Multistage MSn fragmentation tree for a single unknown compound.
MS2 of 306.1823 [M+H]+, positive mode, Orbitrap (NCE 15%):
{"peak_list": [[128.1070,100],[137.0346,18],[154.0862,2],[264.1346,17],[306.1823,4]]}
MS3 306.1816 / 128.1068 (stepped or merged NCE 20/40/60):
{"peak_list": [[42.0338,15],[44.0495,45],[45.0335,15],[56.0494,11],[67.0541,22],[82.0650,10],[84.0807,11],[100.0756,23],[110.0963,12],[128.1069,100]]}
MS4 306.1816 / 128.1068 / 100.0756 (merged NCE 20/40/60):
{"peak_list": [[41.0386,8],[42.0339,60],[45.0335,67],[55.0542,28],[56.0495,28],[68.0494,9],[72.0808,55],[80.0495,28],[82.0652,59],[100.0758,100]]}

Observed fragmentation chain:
C16H24N3O3+, minus C9H10N2O2 gives C7H14NO+, minus C2H4 gives C5H10NO+
{"formula": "C16H23N3O3", "smiles": "CC(C)Oc1ncccc1NC(=O)N1CCOCC2(CC2)C1"}
